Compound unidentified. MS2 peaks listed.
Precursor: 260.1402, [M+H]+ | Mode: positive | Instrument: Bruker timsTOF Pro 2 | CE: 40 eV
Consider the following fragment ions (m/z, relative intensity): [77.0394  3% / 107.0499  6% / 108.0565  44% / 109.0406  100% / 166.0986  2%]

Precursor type [M+H]+; M(neutral) = 260.1402 - 1.0073 = 259.1329 Da.
formula_candidates=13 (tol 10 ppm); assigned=C14H17N3O2; error=+3.3 ppm; rdbe=8
Consistent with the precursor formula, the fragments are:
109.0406 C5H5N2O+, loss of C9H13NO
108.0565 C5H6N3+, loss of C9H12O2
107.0499 C7H7O+, loss of C7H11N3O
Fragment-to-structure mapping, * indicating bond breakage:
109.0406 *C(=O)c1cc(C)n[nH]1
107.0499 *COc1ccccc1
Verdict: Cc1cc(C(=O)NC(C)COc2ccccc2)[nH]n1 (formula C14H17N3O2).
